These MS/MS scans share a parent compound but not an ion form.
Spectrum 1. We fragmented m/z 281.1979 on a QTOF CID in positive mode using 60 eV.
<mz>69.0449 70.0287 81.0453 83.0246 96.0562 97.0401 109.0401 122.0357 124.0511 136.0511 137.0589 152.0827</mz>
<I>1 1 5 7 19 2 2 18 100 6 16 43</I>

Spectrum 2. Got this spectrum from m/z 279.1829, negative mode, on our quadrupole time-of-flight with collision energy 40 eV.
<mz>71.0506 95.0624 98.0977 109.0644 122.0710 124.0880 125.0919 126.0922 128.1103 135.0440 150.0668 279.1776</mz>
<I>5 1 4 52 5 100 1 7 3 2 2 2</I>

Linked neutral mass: 280.1906 from 281.1979 as [M+H]+, 280.1902 from 279.1829 as [M-H]-
Deduce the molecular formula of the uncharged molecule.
C14H24N4O2
Fragment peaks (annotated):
from the [M-H]- precursor, 126.0922 C7H12NO-; 124.0880 C6H10N3-; 122.0710 C6H8N3-; 109.0644 C7H9O-; 71.0506 C4H7O-
Give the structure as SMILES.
CCC1(C)CN(C(=O)Nc2cc(CC)nn2C)CCO1
